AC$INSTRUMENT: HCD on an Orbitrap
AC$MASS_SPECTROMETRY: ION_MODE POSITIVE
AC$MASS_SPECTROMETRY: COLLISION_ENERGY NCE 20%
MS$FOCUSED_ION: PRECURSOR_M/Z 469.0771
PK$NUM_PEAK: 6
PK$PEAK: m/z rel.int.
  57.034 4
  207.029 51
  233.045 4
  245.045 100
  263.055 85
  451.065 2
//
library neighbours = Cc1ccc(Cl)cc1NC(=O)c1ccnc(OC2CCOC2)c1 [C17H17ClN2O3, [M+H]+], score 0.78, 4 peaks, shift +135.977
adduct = [M+H]+
formula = C23H16O11
fragments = 263.055 C13H11O6+, 245.045 C13H9O5+, 233.045 C12H9O5+, 207.029 C10H7O5+, 57.034 C3H5O+
rdbe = 16
smiles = O=C(O)c1cc(=O)c2c(OCC(O)COc3cccc4oc(C(=O)O)cc(=O)c34)cccc2o1
name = cromolyn
